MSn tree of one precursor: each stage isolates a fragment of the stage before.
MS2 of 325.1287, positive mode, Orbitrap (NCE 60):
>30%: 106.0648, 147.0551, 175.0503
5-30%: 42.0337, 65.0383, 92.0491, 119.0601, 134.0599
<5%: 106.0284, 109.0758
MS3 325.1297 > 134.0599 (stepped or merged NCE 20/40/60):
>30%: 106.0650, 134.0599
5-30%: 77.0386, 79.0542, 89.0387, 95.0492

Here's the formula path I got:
C17H17N4O3+ -(C9H9N3O2)-> C8H8NO+
Which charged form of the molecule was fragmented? [M+H]+
Which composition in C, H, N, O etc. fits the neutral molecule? C17H16N4O3
Resolved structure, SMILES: Cn1cc(C(=O)NCc2ccc(C(N)=O)cc2)c(-c2ccoc2)n1
